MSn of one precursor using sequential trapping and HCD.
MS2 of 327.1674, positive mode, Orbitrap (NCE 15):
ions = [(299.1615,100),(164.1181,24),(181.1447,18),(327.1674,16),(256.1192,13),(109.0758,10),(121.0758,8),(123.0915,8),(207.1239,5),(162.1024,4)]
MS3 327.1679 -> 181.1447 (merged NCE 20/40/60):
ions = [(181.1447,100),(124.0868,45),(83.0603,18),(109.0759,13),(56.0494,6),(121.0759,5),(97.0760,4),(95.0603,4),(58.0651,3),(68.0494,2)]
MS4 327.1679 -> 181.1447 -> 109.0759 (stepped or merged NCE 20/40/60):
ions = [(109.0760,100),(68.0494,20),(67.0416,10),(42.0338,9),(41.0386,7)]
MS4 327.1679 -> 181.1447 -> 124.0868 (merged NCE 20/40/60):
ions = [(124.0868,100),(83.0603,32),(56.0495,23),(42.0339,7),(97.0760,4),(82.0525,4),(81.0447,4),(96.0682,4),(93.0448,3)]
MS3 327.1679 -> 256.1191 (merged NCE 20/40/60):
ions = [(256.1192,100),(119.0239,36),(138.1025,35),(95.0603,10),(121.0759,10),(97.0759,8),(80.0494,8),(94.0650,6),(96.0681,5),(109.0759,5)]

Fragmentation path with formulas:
C15H19N8O+ -(C6H2N4O)-> C9H17N4+ -(C3H8N2)-> C6H9N2+
C15H19N8O+ -(C6H2N4O)-> C9H17N4+ -(C3H7N)-> C6H10N3+
Q: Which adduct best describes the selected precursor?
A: [M+H]+
Q: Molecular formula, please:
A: C15H18N8O
Q: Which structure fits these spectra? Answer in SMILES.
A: N1(C)CC(NC(=O)c2ccn3nnnc3c2)C(c2cncn2C)C1
